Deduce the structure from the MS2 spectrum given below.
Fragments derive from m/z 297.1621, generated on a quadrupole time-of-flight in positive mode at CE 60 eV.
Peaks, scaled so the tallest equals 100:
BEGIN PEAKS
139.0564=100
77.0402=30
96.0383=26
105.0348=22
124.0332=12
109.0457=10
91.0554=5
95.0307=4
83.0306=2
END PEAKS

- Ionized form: [M+H]+
- Which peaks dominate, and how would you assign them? 139.0564 C8H8FO+; 124.0332 C7H5FO+; 96.0383 C6H5F+
- Fingerprint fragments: 109.0457 = fluorobenzyl
- Top-ranked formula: C15H21FN2O3
- Notes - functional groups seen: amide; methoxy; secondary amine; benzene ring; aryl fluoride
- Enter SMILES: COc1ccc(CNCC2(C(N)=O)CCOCC2)cc1F
- What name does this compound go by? 4-({[(3-fluoro-4-methoxyphenyl)methyl]amino}methyl)oxane-4-carboxamide
